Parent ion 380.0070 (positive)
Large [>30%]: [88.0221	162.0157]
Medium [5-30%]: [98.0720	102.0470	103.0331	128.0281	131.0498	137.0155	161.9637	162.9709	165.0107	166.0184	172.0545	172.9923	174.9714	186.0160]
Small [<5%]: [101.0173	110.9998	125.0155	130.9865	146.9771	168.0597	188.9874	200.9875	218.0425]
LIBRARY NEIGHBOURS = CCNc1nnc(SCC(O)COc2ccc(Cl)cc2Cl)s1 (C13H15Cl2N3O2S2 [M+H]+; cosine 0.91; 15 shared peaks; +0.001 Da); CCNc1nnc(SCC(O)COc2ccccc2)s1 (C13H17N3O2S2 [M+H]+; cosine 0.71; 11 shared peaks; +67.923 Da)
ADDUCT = [M+H]+
FORMULA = C13H15Cl2N3O2S2
FRAGMENTS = 186.0160 C6H8N3S2+, 174.9714 C7H5Cl2O+, 172.9923 C8H7Cl2+, 165.0107 C9H6ClO+, 162.9709 C6H5Cl2O+, 162.0157 C4H8N3S2+, 137.0155 C8H6Cl+, 128.0281 C4H6N3S+
NAME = 1-(2,5-dichlorophenoxy)-3-{[5-(ethylamino)-1,3,4-thiadiazol-2-yl]sulfanyl}propan-2-ol
SMILES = CCNc1nnc(SCC(O)COc2cc(Cl)ccc2Cl)s1
INSTRUMENT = Bruker timsTOF Pro 2
COLLISION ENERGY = 40 eV
CCS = 188.6
